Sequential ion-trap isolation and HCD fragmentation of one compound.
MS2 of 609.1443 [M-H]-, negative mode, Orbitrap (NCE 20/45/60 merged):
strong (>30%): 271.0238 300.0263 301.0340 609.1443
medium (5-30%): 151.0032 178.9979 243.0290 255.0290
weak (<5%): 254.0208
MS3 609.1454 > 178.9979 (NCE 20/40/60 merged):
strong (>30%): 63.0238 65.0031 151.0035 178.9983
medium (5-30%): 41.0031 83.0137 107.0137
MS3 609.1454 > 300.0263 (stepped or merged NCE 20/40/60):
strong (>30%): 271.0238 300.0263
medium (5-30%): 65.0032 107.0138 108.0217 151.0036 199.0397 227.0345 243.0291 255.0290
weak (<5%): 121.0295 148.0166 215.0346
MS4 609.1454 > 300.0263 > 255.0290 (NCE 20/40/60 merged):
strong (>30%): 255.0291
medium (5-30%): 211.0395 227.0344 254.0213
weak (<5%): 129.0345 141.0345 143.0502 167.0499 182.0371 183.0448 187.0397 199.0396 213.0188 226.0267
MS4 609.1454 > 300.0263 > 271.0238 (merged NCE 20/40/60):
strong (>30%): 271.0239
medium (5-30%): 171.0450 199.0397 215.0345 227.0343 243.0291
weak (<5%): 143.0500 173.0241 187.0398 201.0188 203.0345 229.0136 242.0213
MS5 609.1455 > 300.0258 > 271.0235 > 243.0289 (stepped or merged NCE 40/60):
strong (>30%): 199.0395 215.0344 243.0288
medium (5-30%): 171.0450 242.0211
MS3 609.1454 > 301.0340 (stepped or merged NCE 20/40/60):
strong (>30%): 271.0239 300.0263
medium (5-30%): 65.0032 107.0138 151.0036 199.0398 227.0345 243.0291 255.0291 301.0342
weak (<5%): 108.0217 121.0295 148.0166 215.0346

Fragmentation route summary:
C27H29O16- -(C12H21O9)-> C15H8O7- -(CHO2)-> C14H7O5-
C27H29O16- -(C12H21O9)-> C15H8O7- -(CHO)-> C14H7O6- -(CO)-> C13H7O5-
C27H29O16- -(C12H20O9)-> C15H9O7-
MolecularFormula:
C27H30O16
Class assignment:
Flavonoid glycosides
Identify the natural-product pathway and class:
Shikimates and Phenylpropanoids; Flavonoids; Flavonols
Write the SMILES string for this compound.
CC1OC(OCC2OC(Oc3c(-c4ccc(O)c(O)c4)oc4cc(O)cc(O)c4c3=O)C(O)C(O)C2O)C(O)C(O)C1O
Compound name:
RUTIN
